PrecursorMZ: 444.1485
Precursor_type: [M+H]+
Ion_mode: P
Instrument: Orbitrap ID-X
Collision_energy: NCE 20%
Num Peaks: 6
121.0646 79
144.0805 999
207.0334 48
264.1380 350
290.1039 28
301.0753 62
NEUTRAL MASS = 443.1416
PRECURSOR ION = C24H22N5O2S+
FRAGMENTS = 301.0753 C14H13N4O2S+; 207.0334 C8H7N4OS+; 144.0805 C10H10N+; 121.0646 C8H9O+
FORMULA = C24H21N5O2S
RDBE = 17
GROUPS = methoxy, thioether, benzene ring, indole, pyrimidine
SMILES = c1cccc2[nH]cc(CCn3c(SCc4cccc(OC)c4)nc4nccnc4c3=O)c12
NAME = 3-[2-(1H-INDOL-3-YL)ETHYL]-2-[(3-METHOXYBENZYL)SULFANYL]-4(3H)-PTERIDINONE
